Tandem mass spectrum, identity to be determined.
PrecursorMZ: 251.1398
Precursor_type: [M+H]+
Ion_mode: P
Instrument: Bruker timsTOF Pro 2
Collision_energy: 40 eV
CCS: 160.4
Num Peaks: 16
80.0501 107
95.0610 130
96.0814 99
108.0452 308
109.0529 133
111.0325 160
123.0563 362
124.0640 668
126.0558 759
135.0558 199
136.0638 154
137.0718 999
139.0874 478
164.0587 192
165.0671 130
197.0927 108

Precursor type [M+H]+; M(neutral) = 251.1398 - 1.0073 = 250.1325 Da.
Candidates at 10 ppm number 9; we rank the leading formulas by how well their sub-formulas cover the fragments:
C13H18N2O3 +3.1 ppm, 100%
C7H19N6O2P +7.2 ppm, 63%
C8H19ClN6O +6.5 ppm, 48%
C11H15FN6 -6.8 ppm, 43%
C11H20F2N2S +4.0 ppm, 9%
Given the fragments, C13H18N2O3 is the most plausible formula (+3.1 ppm; RDBE 6).
Which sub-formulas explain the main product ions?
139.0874 C7H11N2O+, loss of C6H8O2
137.0718 C7H9N2O+, loss of C6H10O2
126.0558 C6H8NO2+, loss of C7H11NO
124.0640 C6H8N2O+, loss of C7H11O2
123.0563 C6H7N2O+, loss of C7H12O2
Pieces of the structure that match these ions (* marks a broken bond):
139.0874 *N(C)c1ccc(OC)nc1
137.0718 *N(C)c1ccc(OC)nc1
126.0558 *N(*)C(=O)COCC1CC1
The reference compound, c1nc(OC)ccc1N(C)C(=O)COCC1CC1, has the formula C13H18N2O3.
